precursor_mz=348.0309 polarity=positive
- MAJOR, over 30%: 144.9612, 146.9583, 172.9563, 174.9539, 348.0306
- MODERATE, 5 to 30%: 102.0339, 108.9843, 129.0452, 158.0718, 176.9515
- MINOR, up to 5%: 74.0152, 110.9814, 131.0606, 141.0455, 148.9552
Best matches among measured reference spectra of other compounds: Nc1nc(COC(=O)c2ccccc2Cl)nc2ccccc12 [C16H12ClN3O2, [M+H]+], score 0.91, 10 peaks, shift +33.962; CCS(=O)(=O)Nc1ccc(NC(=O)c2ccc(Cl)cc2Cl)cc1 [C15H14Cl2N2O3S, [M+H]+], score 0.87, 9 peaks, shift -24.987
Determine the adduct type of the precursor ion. [M+H]+
Monoisotopic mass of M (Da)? 347.0228
Formula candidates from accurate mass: C16H11Cl2N3O2 (+2.3 ppm), C13H15Cl2N3O2S (-7.4 ppm), C13H12Cl2F5N (-8.9 ppm); 119 CHNOPSFCl formulas within 10 ppm
What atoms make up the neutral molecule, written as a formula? C16H11Cl2N3O2
Molecular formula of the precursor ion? C16H12Cl2N3O2+
What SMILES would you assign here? Clc1c(Cl)cccc1C(=O)OCc1nc(N)c2ccccc2n1
Instrument: Bruker timsTOF Pro 2
CE: stepped 20/40/60 eV
Collision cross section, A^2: 175.3
